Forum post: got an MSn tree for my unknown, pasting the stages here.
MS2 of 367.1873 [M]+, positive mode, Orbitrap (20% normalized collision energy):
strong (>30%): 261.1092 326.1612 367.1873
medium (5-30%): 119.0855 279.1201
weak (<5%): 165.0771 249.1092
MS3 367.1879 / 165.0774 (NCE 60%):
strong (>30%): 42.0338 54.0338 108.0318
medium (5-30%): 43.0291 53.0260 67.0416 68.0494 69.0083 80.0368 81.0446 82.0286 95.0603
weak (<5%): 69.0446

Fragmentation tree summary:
C19H23N6O2+, minus C12H14N2O gives C7H9N4O+
1. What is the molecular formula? C19H23N6O2+
2. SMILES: CC1=NNC2=[N+](C1C)C1C(=O)N(Cc3cc(C)ccc3C)C(=O)N(C)C1=N2
